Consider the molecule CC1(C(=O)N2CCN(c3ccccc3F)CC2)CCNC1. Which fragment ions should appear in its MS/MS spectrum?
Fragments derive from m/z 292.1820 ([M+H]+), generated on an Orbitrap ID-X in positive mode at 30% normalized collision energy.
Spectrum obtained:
- strong: 84.0805 [C5H10N+] / 181.1134 [C10H14FN2+] / 112.0754 [C6H10NO+]
- medium: 292.1818 [C16H23FN3O+] / 123.0914 [C7H11N2+] / 91.0540 / 166.0970 [C8H12N3O+]
- weak: 193.1141 [C11H14FN2+] / 186.1023
